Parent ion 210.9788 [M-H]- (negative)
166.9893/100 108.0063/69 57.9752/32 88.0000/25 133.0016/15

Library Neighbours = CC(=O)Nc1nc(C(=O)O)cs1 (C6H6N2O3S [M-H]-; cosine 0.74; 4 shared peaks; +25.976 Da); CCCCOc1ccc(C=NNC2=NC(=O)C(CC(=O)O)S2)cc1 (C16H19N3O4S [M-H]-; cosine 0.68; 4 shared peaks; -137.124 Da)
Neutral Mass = 211.9867
Formula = C5H3F3N2O2S
Precursor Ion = C5H2F3N2O2S-
Smiles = FC(F)(F)c1sc(N)nc1C(=O)O
Instrument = Orbitrap ID-X
Collision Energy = 15% (normalized)
